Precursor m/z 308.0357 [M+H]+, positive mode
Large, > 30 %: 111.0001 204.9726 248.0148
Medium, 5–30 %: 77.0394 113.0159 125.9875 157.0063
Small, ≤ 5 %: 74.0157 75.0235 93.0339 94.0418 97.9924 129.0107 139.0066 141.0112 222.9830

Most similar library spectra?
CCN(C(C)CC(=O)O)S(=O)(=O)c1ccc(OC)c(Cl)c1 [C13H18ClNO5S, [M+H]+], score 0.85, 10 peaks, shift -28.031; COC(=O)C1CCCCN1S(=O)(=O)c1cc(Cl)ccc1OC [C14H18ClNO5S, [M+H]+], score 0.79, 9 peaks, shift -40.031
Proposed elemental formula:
C11H14ClNO5S
MS2 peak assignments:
248.0148 C9H11ClNO3S+, 204.9726 C7H6ClO3S+, 113.0159 C6H6Cl+, 111.0001 C6H4Cl+, 77.0394 C6H5+
Which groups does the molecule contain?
carboxylic acid, methoxy, sulfonamide, benzene ring, aryl chloride
Output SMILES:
COc1ccc(Cl)cc1S(=O)(=O)N(C)CCC(=O)O
Name:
3-(N-methyl-5-chloro-2-methoxybenzenesulfonamido)propanoic acid
MS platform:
Bruker timsTOF Pro 2
Which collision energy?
stepped 20/40/60 eV
CCS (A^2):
159.4
